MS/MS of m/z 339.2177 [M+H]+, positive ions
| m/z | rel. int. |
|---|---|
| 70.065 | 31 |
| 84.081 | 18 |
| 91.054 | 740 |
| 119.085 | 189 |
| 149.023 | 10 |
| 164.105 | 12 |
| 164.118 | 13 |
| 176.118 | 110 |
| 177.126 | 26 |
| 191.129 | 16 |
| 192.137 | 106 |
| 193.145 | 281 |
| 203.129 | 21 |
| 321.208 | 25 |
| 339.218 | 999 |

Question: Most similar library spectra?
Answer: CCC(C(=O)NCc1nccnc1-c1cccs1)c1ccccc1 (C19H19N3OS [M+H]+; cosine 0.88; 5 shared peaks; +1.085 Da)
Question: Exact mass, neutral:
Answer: 338.2107
Question: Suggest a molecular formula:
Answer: C20H26N4O
Question: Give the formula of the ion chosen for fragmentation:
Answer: C20H27N4O+
Question: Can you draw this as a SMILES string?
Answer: c1(C)cc(CNC(=O)C(CC)c2ccccc2)nc(N2CCCC2)n1
Question: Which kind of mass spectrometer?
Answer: Orbitrap ID-X
Question: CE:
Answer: stepped or merged NCE 20/45/60
